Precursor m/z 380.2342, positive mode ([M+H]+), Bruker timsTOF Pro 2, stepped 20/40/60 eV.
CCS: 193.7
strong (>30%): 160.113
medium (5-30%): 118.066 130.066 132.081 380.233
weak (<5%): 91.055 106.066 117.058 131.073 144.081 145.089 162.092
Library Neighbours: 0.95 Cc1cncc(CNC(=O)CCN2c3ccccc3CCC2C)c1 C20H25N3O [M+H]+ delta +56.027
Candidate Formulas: C18H32F3N3S (+0.1 ppm), C16H29N9S (+0.7 ppm), C23H29N3O2 (+2.5 ppm), C19H35ClFNO3 (-5.3 ppm); 35 CHNOPSFCl formulas within 10 ppm
Formula: C23H29N3O2
Precursor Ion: C23H30N3O2+
Fragments: 160.113 C11H14N+; 145.089 C10H11N+; 132.081 C9H10N+; 131.073 C9H9N+; 130.066 C9H8N+; 118.066 C8H8N+; 106.066 C7H8N+; 91.055 C7H7+
Diagnostic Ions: 91.055 = benzyl/tropylium
Smiles: CCNC(=O)c1ccc(CNC(=O)CCN2c3ccccc3CCC2C)cc1
